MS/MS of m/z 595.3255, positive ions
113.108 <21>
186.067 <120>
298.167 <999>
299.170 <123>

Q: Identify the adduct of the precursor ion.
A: [2M+H]+
Q: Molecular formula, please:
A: C16H19N5O
Q: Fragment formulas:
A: 298.167 C16H20N5O+, 186.067 C10H8N3O+
Q: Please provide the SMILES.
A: Cc1ccc(-n2cnnc2)c(C(=O)N2CCN3CCC2C3)c1
Q: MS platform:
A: Bruker timsTOF Pro 2
Q: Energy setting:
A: 20/40/60 eV combined
Q: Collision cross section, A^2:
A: 244.5
